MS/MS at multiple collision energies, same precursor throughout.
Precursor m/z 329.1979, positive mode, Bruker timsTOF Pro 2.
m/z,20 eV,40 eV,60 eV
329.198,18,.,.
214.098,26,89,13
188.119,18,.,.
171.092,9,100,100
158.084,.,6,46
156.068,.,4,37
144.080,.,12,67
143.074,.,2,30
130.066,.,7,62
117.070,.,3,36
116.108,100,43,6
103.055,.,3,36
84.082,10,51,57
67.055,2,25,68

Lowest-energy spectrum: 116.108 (C6H14NO+) on top. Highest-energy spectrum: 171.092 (C11H11N2+) on top.
Ion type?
[M+H]+
Label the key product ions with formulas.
214.098 C12H12N3O+; 188.119 C11H14N3+; 171.092 C11H11N2+; 158.084 C10H10N2+; 156.068 C10H8N2+; 130.066 C9H8N+; 116.108 C6H14NO+; 103.055 C8H7+
Which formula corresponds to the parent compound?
C18H24N4O2
Elucidated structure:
COC1CCC(NC(=O)NCCc2ccc(-n3cccn3)cc2)C1
